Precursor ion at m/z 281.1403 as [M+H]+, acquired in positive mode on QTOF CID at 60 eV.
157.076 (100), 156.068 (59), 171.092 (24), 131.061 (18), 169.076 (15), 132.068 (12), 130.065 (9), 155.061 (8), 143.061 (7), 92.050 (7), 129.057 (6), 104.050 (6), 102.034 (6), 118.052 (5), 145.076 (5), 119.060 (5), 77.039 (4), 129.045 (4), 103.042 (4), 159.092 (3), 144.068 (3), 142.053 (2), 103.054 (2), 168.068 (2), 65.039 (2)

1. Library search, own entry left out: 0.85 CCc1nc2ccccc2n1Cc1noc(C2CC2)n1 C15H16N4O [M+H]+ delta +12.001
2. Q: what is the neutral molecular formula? C16H16N4O
3. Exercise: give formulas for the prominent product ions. 171.092 C11H11N2+, 169.076 C11H9N2+, 157.076 C10H9N2+, 156.068 C10H8N2+, 155.061 C10H7N2+, 143.061 C9H7N2+, 132.068 C8H8N2+, 131.061 C8H7N2+
4. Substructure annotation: benzene ring; imidazole
5. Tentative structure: c1ccc2c(c1)nc(C1CC1)n2Cc1nc(C2CC2)no1
